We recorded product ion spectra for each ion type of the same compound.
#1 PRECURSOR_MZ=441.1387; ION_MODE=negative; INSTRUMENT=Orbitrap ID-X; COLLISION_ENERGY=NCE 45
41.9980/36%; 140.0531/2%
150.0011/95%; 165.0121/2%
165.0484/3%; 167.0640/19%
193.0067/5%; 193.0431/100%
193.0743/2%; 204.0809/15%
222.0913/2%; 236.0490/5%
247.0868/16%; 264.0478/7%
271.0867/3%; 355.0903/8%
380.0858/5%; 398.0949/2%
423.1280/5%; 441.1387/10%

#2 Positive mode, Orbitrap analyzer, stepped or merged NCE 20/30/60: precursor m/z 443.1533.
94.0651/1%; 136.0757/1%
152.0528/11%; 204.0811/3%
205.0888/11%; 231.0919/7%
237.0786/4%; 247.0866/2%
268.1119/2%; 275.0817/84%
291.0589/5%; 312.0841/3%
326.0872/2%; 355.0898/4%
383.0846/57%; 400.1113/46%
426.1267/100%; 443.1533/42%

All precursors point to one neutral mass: 442.1460 from 441.1387 as [M-H]-; 442.1460 from 443.1533 as [M+H]+.
Formula:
C25H22N4O2S
Exercise: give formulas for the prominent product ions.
from the [M+H]+ precursor, 426.1267 C25H20N3O2S+; 400.1113 C23H18N3O2S+; 383.0846 C23H15N2O2S+; 205.0888 C15H11N+; 152.0528 C8H10NS+
Elucidated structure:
CN1CCc2c(sc(NC(=O)c3cc(-c4ccccc4)nc4ccccc34)c2C(N)=O)C1
